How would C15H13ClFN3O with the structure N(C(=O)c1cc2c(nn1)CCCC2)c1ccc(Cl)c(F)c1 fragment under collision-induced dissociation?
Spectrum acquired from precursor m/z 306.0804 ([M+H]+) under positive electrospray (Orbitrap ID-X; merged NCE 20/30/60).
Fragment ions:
strong (>30%): 306.0802 [C15H14ClFN3O+]
medium (5-30%): 79.0538 91.0538 103.0538 105.0696 136.0752 144.0006 [C6H4ClFN+] 179.0815
